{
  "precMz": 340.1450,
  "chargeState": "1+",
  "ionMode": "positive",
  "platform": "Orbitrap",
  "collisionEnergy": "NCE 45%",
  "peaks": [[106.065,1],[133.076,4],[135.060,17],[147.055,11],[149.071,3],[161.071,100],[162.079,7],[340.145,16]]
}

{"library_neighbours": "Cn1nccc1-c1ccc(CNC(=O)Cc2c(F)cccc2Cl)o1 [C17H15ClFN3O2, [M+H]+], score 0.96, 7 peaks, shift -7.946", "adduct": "[M+H]+", "candidate_formulas": "C19H18FN3O2 (-1.7 ppm), C11H20ClF2N7O (-2.6 ppm), C21H22ClNO (-3.7 ppm), C13H24Cl2FN5 (-4.6 ppm); 27 CHNOPSFCl formulas within 5 ppm", "formula": "C19H18FN3O2", "precursor_ion": "C19H19FN3O2+", "fragments": "162.079 C9H10N2O+; 161.071 C9H9N2O+; 147.055 C8H7N2O+; 135.060 C9H8F+; 133.076 C8H9N2+", "smiles": "Cn1nccc1-c1ccc(CNC(=O)C2(c3ccc(F)cc3)CC2)o1"}
